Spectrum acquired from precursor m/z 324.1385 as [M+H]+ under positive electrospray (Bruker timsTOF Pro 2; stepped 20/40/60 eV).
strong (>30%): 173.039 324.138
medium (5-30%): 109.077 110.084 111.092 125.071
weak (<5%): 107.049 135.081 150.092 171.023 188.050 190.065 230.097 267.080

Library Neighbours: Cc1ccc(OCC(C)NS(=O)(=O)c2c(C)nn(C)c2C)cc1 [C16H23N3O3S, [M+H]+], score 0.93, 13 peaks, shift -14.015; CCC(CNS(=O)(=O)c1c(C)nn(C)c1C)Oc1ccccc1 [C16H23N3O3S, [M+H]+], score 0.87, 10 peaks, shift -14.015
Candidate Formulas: C23H17NO (+0.6 ppm), C15H18F5NO (+1.1 ppm), C15H21N3O3S (+2.7 ppm), C14H24Cl2FN3 (-5.9 ppm), C17H19F2NO3 (-6.4 ppm); 42 CHNOPSFCl formulas within 10 ppm
Formula: C15H21N3O3S
Fragments: 111.092 C6H11N2+, 110.084 C6H10N2+, 109.077 C6H9N2+
Groups: sulfonamide; benzene ring; pyrazole
Smiles: Cc1nn(C)c(C)c1S(=O)(=O)NC(C)COc1ccccc1
